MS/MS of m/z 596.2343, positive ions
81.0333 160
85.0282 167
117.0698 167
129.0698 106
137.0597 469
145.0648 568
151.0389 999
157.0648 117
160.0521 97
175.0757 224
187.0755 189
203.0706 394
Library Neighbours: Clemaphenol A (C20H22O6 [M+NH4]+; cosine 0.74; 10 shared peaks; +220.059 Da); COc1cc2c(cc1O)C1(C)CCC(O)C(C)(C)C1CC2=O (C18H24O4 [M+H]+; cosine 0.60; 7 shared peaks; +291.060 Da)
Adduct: [M+NH4]+
Neutral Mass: 578.1999
Candidate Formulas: C24H45Cl2O7PS (+0.7 ppm), C28H34O13 (+0.9 ppm), C40H31ClO2 (-1.4 ppm), C18H35ClF4N4O10 (+4.7 ppm); 341 CHNOPSFCl formulas within 5 ppm
Formula: C28H34O13
Fragments: 151.0389 C8H7O3+, 145.0648 C10H9O+, 137.0597 C8H9O2+
Rdbe: 12
Class: Lignans, neolignans and related compounds / Lignan glycosides
Np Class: Shikimates and Phenylpropanoids / Lignans / Furofuranoid lignans
Smiles: COc1cc(C2OCC3(OC(C)=O)C(c4ccc(OC5OC(CO)C(O)C(O)C5O)c(OC)c4)OCC23)ccc1O
Name: 8-Hydroxypinoresinol-acetat
Reported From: Olea europaea
Instrument: Orbitrap ID-X
Collision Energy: NCE 60
